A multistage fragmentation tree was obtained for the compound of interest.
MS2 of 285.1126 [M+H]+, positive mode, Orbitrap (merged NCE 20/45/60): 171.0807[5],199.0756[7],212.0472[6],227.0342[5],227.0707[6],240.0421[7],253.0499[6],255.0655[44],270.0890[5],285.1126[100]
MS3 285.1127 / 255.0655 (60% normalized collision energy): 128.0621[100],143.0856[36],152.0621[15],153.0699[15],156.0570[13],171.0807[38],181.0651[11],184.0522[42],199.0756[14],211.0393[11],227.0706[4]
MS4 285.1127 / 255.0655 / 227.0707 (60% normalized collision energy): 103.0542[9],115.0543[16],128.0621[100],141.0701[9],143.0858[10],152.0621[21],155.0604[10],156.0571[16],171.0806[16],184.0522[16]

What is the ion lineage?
C17H17O4+, minus C2H6 gives C15H11O4+, minus CO gives C14H11O3+
Q: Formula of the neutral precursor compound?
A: C17H16O4
Q: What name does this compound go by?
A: Benahorin
Q: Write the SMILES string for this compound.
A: C=CC(C)(C)c1c2ccoc2c(OC)c2oc(=O)ccc12
Q: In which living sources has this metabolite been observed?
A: Ruta pinnata
